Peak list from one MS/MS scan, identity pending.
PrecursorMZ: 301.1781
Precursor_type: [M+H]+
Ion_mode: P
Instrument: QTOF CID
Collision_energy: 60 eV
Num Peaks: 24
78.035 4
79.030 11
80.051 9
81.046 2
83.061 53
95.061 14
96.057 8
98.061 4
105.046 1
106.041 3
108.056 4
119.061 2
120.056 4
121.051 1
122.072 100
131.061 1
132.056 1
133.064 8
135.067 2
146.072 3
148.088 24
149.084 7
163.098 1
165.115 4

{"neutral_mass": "300.1699", "precursor_ion": "C15H21N6O+", "fragments": "148.088 C8H10N3+; 122.072 C6H8N3+; 95.061 C5H7N2+; 83.061 C4H7N2+; 79.030 C4H3N2+", "formula": "C15H20N6O", "rdbe": "9", "groups": "amide, aniline nitrogen, piperazine, pyrazole, pyrimidine", "smiles": "Cc1cnn(CCC(=O)N2CCN(c3ncccn3)CC2)c1"}
